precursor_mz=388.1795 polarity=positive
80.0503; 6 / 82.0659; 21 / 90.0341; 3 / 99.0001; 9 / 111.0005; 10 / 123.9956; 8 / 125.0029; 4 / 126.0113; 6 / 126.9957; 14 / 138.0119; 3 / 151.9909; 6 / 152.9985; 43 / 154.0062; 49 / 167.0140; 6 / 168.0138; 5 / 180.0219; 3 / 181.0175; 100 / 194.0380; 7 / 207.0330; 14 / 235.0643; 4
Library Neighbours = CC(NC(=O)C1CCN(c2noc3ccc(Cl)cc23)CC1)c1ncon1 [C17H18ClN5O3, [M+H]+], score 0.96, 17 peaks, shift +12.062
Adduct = [M+H]+
Neutral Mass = 387.1714
Formula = C21H26ClN3O2
Precursor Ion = C21H27ClN3O2+
Fragments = 181.0175 C8H6ClN2O+; 154.0062 C7H5ClNO+; 82.0659 C5H8N+
Name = 1-(5-chloro-1,2-benzoxazol-3-yl)-N-(2,2-dicyclopropylethyl)piperidine-4-carboxamide
Smiles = O=C(NCC(C1CC1)C1CC1)C1CCN(c2noc3ccc(Cl)cc23)CC1
Instrument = Bruker timsTOF Pro 2
Collision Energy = 60 eV
Ccs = 197.6
